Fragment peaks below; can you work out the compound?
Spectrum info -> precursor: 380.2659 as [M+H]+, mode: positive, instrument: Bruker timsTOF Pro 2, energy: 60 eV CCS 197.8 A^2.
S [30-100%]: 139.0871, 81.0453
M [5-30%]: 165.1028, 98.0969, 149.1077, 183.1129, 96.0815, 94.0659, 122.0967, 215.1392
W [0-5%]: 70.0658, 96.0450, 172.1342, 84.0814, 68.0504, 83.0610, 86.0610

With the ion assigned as [M+H]+, the free molecule has mass 380.2659 - 1.0073 = 379.2586.
Within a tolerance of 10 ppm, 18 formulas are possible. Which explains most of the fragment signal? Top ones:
C19H33N5O3 +0.7 ppm, 100%
C17H35F2N5S +1.3 ppm, 88%
C17H30FN9 -5.8 ppm, 94%
C24H33N3O -9.9 ppm, 94%
Fragment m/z 183.1129 (C9H15N2O2+) is derivable from C19H33N5O3 only; C17H30FN9 lacks the atoms for it.
In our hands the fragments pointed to C19H33N5O3: +0.7 ppm, RDBE 6.
So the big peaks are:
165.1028 C9H13N2O+, loss of C10H21N3O2
149.1077 C9H13N2+, loss of C10H21N3O3
139.0871 C7H11N2O+, loss of C12H23N3O2
98.0969 C6H12N+, loss of C13H22N4O3
81.0453 C4H5N2+, loss of C15H29N3O3
Each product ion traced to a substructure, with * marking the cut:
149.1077 *Cc1ccn(C2CCCC2)n1
139.0871 *CN1CCC(NC(*)=O)CC1
98.0969 *CN1CCC(*)CC1
81.0453 *Cc1ccn(*)n1
Spectrum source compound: COCC(O)CN1CCC(NC(=O)NCc2ccn(C3CCCC3)n2)CC1, C19H33N5O3.
